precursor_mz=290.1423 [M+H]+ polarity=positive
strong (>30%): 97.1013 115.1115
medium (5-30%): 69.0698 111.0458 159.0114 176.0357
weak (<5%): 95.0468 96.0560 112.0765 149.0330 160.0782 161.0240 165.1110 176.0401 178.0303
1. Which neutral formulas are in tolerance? C13H23NO4S (+0.8 ppm), C10H21F2NO6 (+4.6 ppm), C13H20FNO5 (+8.6 ppm); 19 CHNOPSFCl formulas within 10 ppm
2. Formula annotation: C13H23NO4S
3. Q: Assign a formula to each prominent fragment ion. 159.0114 C6H7O3S+; 115.1115 C7H15O+; 97.1013 C7H13+
4. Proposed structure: Cc1cc(S(=O)(=O)NC(CCO)C(C)(C)C)c(C)o1
5. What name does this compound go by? N-(1-hydroxy-4,4-dimethylpentan-3-yl)-2,5-dimethylfuran-3-sulfonamide
6. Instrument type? Bruker timsTOF Pro 2
7. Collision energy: stepped 20/40/60 eV
8. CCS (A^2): 161.4
